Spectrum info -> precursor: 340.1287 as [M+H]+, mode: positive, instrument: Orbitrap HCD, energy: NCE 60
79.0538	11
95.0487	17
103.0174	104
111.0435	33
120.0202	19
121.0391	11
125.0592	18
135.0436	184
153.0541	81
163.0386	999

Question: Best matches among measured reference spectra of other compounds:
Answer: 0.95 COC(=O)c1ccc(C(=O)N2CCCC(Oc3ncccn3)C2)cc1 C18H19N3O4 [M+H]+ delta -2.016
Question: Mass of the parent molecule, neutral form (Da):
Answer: 339.1219
Question: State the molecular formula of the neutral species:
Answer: C18H17N3O4
Question: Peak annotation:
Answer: 163.0386 C9H7O3+; 135.0436 C8H7O2+; 103.0174 C7H3O+
Question: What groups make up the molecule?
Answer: ester; amide; methoxy; benzene ring; furan; pyrazole
Question: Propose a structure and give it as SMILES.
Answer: COC(=O)c1ccc(C(=O)NCC(c2ccco2)n2cccn2)cc1
